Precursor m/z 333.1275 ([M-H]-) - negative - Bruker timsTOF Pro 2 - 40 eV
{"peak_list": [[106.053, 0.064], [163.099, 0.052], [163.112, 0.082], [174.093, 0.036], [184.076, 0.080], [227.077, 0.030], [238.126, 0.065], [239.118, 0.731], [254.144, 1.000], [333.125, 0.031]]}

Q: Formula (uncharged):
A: C17H22N2O3S
Q: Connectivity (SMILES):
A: COc1cc(C)c(S(=O)(=O)Nc2ncccc2C)cc1C(C)C
